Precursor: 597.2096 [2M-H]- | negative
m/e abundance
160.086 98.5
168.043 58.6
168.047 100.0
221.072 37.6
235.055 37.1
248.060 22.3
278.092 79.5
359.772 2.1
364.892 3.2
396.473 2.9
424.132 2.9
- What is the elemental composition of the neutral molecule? C16H14FN3O2
- Note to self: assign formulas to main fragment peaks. 278.092 C16H12N3O2-; 168.047 C8H7FNO2-
- Note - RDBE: 11
- Inferred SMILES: CN(Cc1nc2ccccc2[nH]1)C(=O)c1ccc(O)cc1F
- Which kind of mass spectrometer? Bruker timsTOF Pro 2
- Collision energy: 60 eV
- Collision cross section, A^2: 268.3
